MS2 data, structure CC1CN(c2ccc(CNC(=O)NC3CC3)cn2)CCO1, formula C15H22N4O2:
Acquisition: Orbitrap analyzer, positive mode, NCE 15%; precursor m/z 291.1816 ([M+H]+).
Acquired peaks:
big peaks (>30%)	291.1815 [C15H23N4O2+]
mid-size peaks (5-30%)	191.1178 [C11H15N2O+]
small peaks (<5%)	179.1179 [C10H15N2O+] 234.1237 [C12H16N3O2+]
